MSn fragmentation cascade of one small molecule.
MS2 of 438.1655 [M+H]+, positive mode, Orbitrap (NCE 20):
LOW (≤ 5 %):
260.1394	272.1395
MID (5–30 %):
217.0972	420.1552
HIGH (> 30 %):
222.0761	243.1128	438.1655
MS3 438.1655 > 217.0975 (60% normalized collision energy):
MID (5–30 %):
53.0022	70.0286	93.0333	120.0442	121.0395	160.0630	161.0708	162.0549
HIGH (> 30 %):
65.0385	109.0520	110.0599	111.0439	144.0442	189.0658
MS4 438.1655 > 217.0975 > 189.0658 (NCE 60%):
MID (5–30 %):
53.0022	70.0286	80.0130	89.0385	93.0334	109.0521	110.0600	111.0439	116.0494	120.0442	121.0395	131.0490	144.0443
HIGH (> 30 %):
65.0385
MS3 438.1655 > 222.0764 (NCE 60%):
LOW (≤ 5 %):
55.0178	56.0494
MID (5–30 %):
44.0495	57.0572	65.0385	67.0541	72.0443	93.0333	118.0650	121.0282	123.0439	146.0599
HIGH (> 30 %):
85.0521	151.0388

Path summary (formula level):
C23H24N3O6+ -(C11H11NO4)-> C12H13N2O2+ -(C2H4)-> C10H9N2O2+
C23H24N3O6+ -(C12H12N2O2)-> C11H12NO4+
Candidate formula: C23H23N3O6. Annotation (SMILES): O=C(COc1ccc2c(c1)OCO2)NCCn1nc(-c2ccc(OCC)cc2)ccc1=O.
